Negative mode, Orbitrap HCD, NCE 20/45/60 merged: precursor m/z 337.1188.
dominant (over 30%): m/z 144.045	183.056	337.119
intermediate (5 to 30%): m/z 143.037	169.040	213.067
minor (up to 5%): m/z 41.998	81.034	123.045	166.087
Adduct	[M-H]-
Neutral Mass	338.1267
Precursor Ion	C19H17N2O4-
Fragments	213.067 C12H9N2O2-; 183.056 C11H7N2O-; 144.045 C9H6NO-
Diagnostic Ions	41.998 = cyanate
Formula	C19H18N2O4
Rdbe	12
Groups	amide; benzene ring; pyridine; morpholine; furan
Smiles	o1c(C)ccc1C1COCCN1C(=O)c1c[nH]c(=O)c2ccccc12
